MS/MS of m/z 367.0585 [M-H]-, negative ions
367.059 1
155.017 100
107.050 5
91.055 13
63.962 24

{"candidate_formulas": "C19H13F5S (-0.1 ppm), C19H16N2O2S2 (+1.2 ppm), C11H12N8O5S (+1.7 ppm), C13H9N10O2P (+2.8 ppm), C13H18FO9P (-4.0 ppm); 84 CHNOPSFCl formulas within 5 ppm", "formula": "C19H16N2O2S2", "fragments": "155.017 C7H7O2S-, 91.055 C7H7-, 63.962 O2S-", "smiles": "c1(C)ccc(-c2ccc(C#N)s2)cc1NS(=O)(=O)c1ccc(C)cc1", "instrument": "Orbitrap ID-X", "collision_energy": "45% (normalized)"}
